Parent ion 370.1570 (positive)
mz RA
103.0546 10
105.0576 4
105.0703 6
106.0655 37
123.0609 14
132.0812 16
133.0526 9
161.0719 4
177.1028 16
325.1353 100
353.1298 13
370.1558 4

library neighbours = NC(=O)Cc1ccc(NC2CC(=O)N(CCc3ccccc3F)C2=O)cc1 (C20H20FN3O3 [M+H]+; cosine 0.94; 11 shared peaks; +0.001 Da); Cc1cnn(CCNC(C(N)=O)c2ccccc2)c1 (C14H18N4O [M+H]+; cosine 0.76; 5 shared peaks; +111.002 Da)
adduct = [M+H]+
candidate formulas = C13H26ClFN5O2P (+0.2 ppm), C20H20FN3O3 (+2.3 ppm), C16H29Cl2NO4 (+6.4 ppm); 76 CHNOPSFCl formulas within 10 ppm
formula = C20H20FN3O3
precursor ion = C20H21FN3O3+
neutral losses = H3N (ammonia) to 353.1298, CH3NO (formamide (or NH3 + CO)) to 325.1353
groups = amide; imide; aniline nitrogen; benzene ring; aryl fluoride
smiles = NC(=O)Cc1ccc(NC2CC(=O)N(CCc3ccc(F)cc3)C2=O)cc1
name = 2-[4-({1-[2-(4-fluorophenyl)ethyl]-2,5-dioxopyrrolidin-3-yl}amino)phenyl]acetamide
instrument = Bruker timsTOF Pro 2
collision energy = 20/40/60 eV combined
ccs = 188.6
